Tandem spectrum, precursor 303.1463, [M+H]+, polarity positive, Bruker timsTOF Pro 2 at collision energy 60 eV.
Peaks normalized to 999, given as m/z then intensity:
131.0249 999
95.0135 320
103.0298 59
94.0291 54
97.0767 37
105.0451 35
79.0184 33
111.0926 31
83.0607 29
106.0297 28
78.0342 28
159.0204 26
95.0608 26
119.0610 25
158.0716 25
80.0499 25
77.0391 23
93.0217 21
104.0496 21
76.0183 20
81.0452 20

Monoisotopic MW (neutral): 302.1379
What's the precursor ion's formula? C15H19N4O3+
Give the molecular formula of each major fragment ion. 131.0249 C7H3N2O+, 103.0298 C6H3N2+, 97.0767 C5H9N2+
Assigned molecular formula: C15H18N4O3
Identify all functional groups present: methoxy; tertiary amine; aniline nitrogen; nitrile; piperazine; furan
SMILES: COCCN1CCN(c2oc(-c3ccco3)nc2C#N)CC1
